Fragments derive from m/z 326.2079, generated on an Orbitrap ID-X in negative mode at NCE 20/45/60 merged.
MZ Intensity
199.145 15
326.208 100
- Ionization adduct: [M-H]-
- Molecule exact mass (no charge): 327.2158
- Give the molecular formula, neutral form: C16H29N3O4
- MS2 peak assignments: 199.145 C10H19N2O2-
- Key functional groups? carboxylic acid, amide, tertiary amine, piperazine, morpholine
- Enter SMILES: CC(C)CC(C(=O)O)N1CCN(C(=O)CN2CCOCC2)CC1
